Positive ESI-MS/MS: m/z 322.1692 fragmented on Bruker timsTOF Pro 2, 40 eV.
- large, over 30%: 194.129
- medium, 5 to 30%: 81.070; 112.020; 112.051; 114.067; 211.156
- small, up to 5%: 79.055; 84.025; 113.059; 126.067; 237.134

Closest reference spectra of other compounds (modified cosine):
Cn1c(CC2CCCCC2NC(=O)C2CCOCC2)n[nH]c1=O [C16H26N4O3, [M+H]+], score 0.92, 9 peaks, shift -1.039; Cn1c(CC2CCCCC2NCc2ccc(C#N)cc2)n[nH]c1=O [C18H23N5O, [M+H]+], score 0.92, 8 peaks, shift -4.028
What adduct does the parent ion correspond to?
[M+H]+
Molecular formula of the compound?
C15H20FN5O2
Determine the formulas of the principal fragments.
211.156 C10H19N4O+; 114.067 C4H8N3O+; 112.020 C5H3FNO+; 81.070 C6H9+; 79.055 C6H7+
Assigned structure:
C1CCCC(Cc2n[nH]c(=O)n2C)C1NC(=O)c1cc(F)c[nH]1
